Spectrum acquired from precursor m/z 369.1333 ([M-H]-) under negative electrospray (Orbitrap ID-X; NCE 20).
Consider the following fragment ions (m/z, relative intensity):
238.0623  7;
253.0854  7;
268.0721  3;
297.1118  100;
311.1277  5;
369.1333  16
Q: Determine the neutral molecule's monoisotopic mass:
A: 370.1416
Q: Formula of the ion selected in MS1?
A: C21H21O6-
Q: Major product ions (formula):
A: 311.1277 C19H19O4-; 297.1118 C18H17O4-; 253.0854 C16H13O3-
Q: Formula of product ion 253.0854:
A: C16H13O3-
Q: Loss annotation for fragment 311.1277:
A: C2H2O2
Q: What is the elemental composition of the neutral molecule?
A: C21H22O6
Q: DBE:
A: 11
Q: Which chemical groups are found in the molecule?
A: carboxylic acid; methoxy; benzene ring
Q: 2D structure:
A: CCOc1cc2c(C(=O)O)cc3ccc(OC)c(OCC)c3c2cc1OC
